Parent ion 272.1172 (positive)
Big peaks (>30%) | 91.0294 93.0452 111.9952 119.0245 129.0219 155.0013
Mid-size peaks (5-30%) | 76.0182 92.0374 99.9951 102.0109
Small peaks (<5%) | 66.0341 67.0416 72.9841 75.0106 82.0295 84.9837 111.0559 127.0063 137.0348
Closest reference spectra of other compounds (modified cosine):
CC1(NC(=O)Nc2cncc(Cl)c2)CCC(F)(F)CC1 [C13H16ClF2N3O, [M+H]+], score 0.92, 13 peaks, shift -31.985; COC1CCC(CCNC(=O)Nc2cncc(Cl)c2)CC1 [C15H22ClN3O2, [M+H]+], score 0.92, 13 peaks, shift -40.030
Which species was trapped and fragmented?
[M+H]+
Formula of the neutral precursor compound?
C12H18ClN3O2
Structure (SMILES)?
CC(C)(C)C(CO)NC(=O)Nc1cncc(Cl)c1
Which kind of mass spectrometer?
Bruker timsTOF Pro 2
Energy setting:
60 eV
Collision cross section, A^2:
167.7
